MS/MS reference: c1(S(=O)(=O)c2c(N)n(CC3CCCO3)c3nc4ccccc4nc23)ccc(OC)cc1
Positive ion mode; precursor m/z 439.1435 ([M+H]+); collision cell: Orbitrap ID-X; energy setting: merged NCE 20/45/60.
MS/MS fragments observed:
439.143 100, 283.119 69,
199.061 36, 85.065 12,
184.074 9, 43.018 9,
67.054 7, 355.086 5,
247.028 4, 267.124 4,
265.109 3
